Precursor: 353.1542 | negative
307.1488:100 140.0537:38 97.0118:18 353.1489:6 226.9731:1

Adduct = [M+HCOO]-
Formula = C16H24N2O2S
Rdbe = 6
Smiles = Cc1ccc(C(C)NC(=O)NC2CCOC(C3CC3)C2)s1
Instrument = Bruker timsTOF Pro 2
Collision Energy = stepped 20/40/60 eV
Ccs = 189.8
